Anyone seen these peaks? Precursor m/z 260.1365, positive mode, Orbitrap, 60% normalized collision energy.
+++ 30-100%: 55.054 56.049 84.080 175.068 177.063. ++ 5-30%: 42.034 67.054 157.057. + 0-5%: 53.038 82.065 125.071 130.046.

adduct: [M+H]+
neutral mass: 259.1296
precursor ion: C12H17F3N3+
fragments: 177.063 C7H8F3N2+, 157.057 C7H7F2N2+, 84.080 C5H10N+, 82.065 C5H8N+, 67.054 C5H7+, 56.049 C3H6N+, 55.054 C4H7+, 42.034 C2H4N+
diagnostic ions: 84.080 = tetrahydropyridinium (piperidine type)
formula: C12H16F3N3
rdbe: 5
groups: secondary amine, aniline nitrogen, pyridine, piperidine, trifluoromethyl
smiles: CN(c1ccnc(C(F)(F)F)c1)C1CCNCC1
